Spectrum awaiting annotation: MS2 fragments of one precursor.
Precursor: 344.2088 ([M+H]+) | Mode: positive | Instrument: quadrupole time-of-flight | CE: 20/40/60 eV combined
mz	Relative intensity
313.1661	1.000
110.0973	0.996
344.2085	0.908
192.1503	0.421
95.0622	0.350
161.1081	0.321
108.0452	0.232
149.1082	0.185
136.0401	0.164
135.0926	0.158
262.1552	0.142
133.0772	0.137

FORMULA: C18H25N5O2
SMILES: CN1CCCC(CNC(=O)c2cc(C3CC3)no2)C1c1ccnn1C
